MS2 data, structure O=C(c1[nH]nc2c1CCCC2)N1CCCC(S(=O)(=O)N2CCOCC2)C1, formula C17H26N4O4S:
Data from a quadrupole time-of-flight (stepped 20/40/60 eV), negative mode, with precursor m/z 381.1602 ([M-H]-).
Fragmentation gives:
| mass/charge | rel. int. | Annotation |
| ---: | ---: | ---: |
| 64.9708 | 3 | HO2S- |
| 121.0778 | 7 | C7H9N2- |
| 150.0231 | 100 | C4H8NO3S- |
| 164.0831 | 83 | C8H10N3O- |
| 230.1299 | 36 | C13H16N3O- |
| 294.0917 | 24 | C13H16N3O3S- |
| 381.1598 | 91 | C17H25N4O4S- |
Ion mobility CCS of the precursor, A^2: 197.6
